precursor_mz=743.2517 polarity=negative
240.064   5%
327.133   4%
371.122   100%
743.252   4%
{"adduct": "[2M-H]-", "neutral_mass": "372.1297", "formula": "C17H19F3N2O4", "precursor_ion": "C34H37F6N4O8-", "smiles": "CC(C)(C(=O)O)C(=O)NC1CC(=O)N(Cc2ccccc2C(F)(F)F)C1", "instrument": "Bruker timsTOF Pro 2", "collision_energy": "20 eV", "ccs": "246.6"}
